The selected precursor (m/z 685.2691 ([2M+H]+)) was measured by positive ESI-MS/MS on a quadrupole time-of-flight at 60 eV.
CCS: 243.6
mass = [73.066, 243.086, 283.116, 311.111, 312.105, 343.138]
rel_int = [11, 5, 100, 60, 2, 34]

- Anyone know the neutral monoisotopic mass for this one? 342.1304
- What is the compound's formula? C15H17F3N4O2
- Peak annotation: 343.138 C15H18F3N4O2+; 311.111 C14H14F3N4O+; 283.116 C13H14F3N4+; 73.066 C4H9O+
- IHD? 8
- Proposed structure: COC(C)(C)C(=O)Nc1cc(-c2n[nH]c(C)n2)cc(C(F)(F)F)c1
